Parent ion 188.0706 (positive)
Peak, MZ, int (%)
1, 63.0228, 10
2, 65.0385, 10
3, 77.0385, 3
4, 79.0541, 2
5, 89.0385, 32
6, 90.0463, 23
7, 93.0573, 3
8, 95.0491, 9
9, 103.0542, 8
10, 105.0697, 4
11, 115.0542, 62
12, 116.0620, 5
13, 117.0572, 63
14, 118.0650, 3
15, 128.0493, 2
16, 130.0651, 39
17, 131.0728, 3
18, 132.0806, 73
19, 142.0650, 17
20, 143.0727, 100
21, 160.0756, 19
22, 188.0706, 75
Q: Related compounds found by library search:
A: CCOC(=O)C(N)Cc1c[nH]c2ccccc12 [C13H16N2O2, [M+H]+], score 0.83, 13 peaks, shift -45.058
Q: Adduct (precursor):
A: [M+H-H2O]+
Q: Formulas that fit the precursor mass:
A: C11H11NO3 (0.0 ppm), C9H13F2NS (+1.0 ppm), C6H12ClN5O (+4.1 ppm)
Q: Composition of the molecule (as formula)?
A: C11H11NO3
Q: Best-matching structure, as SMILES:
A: O=C(O)Cn1cc(CO)c2ccccc21
Q: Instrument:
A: Orbitrap ID-X, MSn scans merged into one pseudo-MS2
Q: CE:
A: stepped or merged NCE 20/40/45/60
